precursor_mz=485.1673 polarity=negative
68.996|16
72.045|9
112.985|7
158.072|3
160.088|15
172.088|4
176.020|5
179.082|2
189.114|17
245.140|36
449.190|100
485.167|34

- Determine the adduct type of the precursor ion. [M+Cl]-
- Candidate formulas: C20H29F3N2O6 (+0.3 ppm), C22H34F3O2PS (+2.2 ppm), C21H25F3N6O2 (-2.7 ppm), C19H33ClFN4O3P (+3.6 ppm), C17H30N4O10 (+3.8 ppm); 93 CHNOPSFCl formulas within 5 ppm
- Which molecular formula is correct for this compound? C21H25F3N6O2
- Annotated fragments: 449.190 C21H24F3N6O2-, 245.140 C13H17N4O-, 189.114 C10H13N4-
- Annotated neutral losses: ClH (hydrogen chloride) to 449.190
- Structure, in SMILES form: c1c(N2CCc3ncnc(NC4CCN(C(=O)CC)C4)c3C2)cnc(OC)c1C(F)(F)F
- Compound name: Leniolisib
- Which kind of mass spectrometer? Orbitrap ID-X, MSn scans merged into one pseudo-MS2
- Energy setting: stepped or merged NCE 15/20/40/60
